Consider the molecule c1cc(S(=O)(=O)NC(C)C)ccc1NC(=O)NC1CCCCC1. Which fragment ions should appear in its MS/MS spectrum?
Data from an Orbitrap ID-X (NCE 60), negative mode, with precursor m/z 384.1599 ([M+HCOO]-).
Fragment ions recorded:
213.0692 <1.000>
136.0065 <0.389>
92.0499 <0.369>
121.0195 <0.326>
155.0037 <0.288>
105.9961 <0.129>
44.9976 <0.101>
107.0369 <0.080>
